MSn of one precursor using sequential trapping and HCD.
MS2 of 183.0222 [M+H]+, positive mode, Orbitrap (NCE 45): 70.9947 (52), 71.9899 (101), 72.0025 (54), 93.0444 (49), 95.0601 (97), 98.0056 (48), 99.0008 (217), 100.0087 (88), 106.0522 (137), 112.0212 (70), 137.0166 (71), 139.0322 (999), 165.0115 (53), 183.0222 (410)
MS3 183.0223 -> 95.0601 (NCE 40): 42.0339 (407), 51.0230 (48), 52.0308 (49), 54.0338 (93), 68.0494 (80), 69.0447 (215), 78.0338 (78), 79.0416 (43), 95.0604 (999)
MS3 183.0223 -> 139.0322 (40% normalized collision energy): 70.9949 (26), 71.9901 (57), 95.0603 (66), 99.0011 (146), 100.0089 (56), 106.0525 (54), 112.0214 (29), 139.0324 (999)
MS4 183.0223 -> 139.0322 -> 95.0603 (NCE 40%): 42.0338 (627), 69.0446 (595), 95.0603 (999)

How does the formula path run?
C7H7N2O2S+ -(CO2)-> C6H7N2S+ -(CS)-> C5H7N2+
Formula: C7H6N2O2S
Smiles: Cc1csc2ncc(C(=O)O)n12
